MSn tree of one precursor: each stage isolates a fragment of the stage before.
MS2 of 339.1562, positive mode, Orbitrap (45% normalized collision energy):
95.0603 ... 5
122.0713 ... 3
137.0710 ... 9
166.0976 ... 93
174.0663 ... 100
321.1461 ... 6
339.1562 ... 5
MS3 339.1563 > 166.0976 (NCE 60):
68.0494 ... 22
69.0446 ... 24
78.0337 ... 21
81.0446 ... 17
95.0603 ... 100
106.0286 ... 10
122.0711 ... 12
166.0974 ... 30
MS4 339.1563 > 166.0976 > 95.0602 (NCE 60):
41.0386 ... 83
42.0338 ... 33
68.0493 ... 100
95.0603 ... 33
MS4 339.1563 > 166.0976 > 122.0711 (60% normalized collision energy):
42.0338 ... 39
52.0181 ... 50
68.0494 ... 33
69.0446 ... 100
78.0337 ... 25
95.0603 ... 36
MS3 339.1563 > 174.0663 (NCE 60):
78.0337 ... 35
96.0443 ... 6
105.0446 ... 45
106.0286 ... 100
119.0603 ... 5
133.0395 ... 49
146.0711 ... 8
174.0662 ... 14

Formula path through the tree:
C17H19N6O2+ -(C9H7N3O)-> C8H12N3O+ -(C2H4O)-> C6H8N3+
C17H19N6O2+ -(C8H11N3O)-> C9H8N3O+
1. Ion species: [M+H]+
2. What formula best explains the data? C17H18N6O2
3. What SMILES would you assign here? Cc1nc2ccc(NC(=O)c3cc(N4CCOCC4)ncn3)cc2[nH]1
